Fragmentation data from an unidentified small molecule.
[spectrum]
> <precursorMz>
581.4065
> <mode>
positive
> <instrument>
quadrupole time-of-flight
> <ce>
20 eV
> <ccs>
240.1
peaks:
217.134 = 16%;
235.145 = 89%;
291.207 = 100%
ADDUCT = [2M+H]+
FORMULA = C17H26N2O2
SMILES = c1(CNC(=O)N2CCCC2)cccc(COC(C)(C)C)c1
